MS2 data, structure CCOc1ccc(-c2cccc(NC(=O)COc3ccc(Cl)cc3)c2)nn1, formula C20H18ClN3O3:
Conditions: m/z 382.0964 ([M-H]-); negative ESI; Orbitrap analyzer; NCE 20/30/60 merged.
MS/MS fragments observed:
+, 0-5%: 187.051 214.098 [C12H12N3O-]. ++, 5-30%: 215.082 296.060 382.096 [C20H17ClN3O3-]. +++, 30-100%: 126.995 [C6H4ClO-] 324.090 [C18H15ClN3O-].
